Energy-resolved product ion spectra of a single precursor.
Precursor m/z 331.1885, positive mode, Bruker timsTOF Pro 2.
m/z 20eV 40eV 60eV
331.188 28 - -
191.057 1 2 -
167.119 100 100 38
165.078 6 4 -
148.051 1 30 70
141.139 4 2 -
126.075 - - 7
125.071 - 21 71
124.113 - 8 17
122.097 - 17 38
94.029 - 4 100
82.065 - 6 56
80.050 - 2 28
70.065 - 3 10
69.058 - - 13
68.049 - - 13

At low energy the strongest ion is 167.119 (C9H15N2O+), but at high energy 94.029 (C5H4NO+) outgrows it.
Adduct	[M+H]+
Fragments	167.119 C9H15N2O+; 148.051 C7H6N3O+; 125.071 C6H9N2O+; 124.113 C8H14N+; 122.097 C8H12N+; 94.029 C5H4NO+; 82.065 C5H8N+; 80.050 C5H6N+
Formula	C16H22N6O2
Name	3-[(1-cyclopropylpyrrolidin-3-yl)methyl]-1-{[3-(furan-2-yl)-1H-1,2,4-triazol-5-yl]methyl}urea
Smiles	O=C(NCc1nc(-c2ccco2)n[nH]1)NCC1CCN(C2CC2)C1
